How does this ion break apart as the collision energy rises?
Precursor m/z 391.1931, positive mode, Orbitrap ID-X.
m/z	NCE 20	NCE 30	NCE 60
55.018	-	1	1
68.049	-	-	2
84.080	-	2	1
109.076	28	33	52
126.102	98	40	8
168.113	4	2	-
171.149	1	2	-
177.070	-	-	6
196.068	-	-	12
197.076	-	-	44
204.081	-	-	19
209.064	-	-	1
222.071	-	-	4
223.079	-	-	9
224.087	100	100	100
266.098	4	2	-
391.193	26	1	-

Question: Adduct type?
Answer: [M+H]+
Question: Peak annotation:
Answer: 224.087 C15H11FN+; 204.081 C15H10N+; 126.102 C6H12N3+; 109.076 C6H9N2+
Question: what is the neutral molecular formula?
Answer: C23H23FN4O
Question: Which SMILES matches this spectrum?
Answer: c1cc2[nH]c(-c3ccccc3)c(CCC(=O)NCCc3cnn(C)c3)c2cc1F
